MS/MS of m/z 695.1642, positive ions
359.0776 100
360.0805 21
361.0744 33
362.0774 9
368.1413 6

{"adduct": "[2M+Na]+", "formula": "C16H17ClN2O4", "instrument": "Bruker timsTOF Pro 2", "collision_energy": "20 eV", "ccs": "256.6"}
